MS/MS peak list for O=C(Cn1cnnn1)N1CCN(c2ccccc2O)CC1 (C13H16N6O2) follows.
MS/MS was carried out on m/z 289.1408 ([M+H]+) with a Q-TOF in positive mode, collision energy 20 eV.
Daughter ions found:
m/z (Th):
98.071; 122.060; 126.067; 132.045; 134.060; 136.076; 148.076; 149.073; 152.082; 160.076; 175.087; 176.094; 177.102; 179.118; 204.113; 216.114; 218.093; 233.140; 261.135; 289.141
norm. int.:
50; 165; 52; 71; 51; 110; 117; 67; 93; 73; 214; 242; 1000; 83; 385; 61; 54; 191; 112; 54
